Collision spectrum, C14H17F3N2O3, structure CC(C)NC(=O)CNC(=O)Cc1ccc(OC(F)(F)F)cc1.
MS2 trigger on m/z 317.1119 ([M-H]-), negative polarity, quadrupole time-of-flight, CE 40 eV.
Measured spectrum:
strong (>30%): 84.991 115.088
medium (5-30%): 141.067
weak (<5%): 201.016
